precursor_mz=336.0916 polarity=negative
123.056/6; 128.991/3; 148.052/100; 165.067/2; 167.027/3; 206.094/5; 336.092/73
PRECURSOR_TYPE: [M-H]-. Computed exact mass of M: 337.0993. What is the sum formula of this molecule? C16H17ClFN3O2. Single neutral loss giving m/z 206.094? C6H4ClF. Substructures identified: amide; benzene ring; aryl fluoride; aryl chloride. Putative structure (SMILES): Cc1nc(C(=O)NC(C)(C)c2cccc(Cl)c2F)c(=O)[nH]c1C. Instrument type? Bruker timsTOF Pro 2. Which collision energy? stepped 20/40/60 eV. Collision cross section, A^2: 183.0.
